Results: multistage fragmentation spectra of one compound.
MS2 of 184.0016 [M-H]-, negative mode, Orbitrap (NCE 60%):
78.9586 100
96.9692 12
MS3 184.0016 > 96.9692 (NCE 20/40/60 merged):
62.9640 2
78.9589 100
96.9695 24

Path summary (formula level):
C3H7NO6P- -(C3H5NO2)-> H2O4P-
What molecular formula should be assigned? C3H8NO6P. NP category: Amino acids and Peptides / Small peptides. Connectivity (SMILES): NC(COP(=O)(O)O)C(=O)O. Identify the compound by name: dl-O-Phosphoserine.
